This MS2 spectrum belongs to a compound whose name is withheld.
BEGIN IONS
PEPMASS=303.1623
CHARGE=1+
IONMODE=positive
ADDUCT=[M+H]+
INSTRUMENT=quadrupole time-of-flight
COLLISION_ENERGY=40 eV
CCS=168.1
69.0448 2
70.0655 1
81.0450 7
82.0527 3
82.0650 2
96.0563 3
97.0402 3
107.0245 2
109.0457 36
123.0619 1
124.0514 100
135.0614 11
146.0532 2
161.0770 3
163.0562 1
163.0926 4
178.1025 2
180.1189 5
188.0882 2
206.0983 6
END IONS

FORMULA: C16H19FN4O
SMILES: Cn1cc(NC(=O)N2CCCC2Cc2ccc(F)cc2)cn1
